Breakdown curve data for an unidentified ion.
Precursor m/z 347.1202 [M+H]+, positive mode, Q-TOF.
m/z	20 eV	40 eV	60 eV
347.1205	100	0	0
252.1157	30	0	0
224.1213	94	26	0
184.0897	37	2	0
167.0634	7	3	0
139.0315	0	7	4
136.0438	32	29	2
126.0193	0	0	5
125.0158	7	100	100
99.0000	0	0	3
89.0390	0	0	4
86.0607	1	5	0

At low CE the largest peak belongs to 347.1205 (C15H24ClN2O3S+); by high CE, 125.0158 (C7H6Cl+) is largest.
Give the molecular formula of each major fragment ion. 252.1157 C14H19ClNO+; 224.1213 C13H19ClN+; 184.0897 C10H15ClN+; 136.0438 C4H10NO2S+; 125.0158 C7H6Cl+
Best-fit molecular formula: C15H23ClN2O3S
In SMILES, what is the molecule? CC(C)(NS(C)(=O)=O)C(=O)NCC(C)(C)c1ccccc1Cl
Exam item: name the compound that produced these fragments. N-[2-(2-chlorophenyl)-2-methylpropyl]-2-methanesulfonamido-2-methylpropanamide
